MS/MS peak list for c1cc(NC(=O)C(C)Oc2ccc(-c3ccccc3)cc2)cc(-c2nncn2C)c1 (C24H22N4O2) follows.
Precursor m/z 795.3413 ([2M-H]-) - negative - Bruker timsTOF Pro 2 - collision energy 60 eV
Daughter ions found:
++ [5-30%]:
227.094, 325.158
+++ [above 30% of base peak]:
169.066, 325.147
Ion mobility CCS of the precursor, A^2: 278.8
